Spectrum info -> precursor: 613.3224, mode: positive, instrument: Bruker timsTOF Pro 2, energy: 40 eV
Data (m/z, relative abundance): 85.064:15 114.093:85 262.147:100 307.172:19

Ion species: [2M+H]+. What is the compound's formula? C16H22N2O4. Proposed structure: COCC1(C(N)=O)CCCN1C(=O)Cc1cccc(OC)c1. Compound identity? 2-(methoxymethyl)-1-[2-(3-methoxyphenyl)acetyl]pyrrolidine-2-carboxamide.
